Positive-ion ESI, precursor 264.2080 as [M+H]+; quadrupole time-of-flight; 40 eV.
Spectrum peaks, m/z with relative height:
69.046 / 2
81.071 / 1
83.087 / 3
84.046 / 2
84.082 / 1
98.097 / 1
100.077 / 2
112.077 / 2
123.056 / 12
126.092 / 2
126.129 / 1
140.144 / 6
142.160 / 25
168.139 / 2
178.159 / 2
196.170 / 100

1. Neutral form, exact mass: 263.1998
2. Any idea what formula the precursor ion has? C15H26N3O+
3. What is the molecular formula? C15H25N3O
4. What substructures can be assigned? amide, pyrazole
5. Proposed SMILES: CC(C)C1CCCN(C(=O)CCn2cccn2)CC1
6. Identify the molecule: 1-[4-(propan-2-yl)azepan-1-yl]-3-(1H-pyrazol-1-yl)propan-1-one
